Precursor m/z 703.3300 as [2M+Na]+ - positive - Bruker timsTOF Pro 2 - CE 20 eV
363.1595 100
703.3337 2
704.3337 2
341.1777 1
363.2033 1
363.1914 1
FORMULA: C19H21FN4O
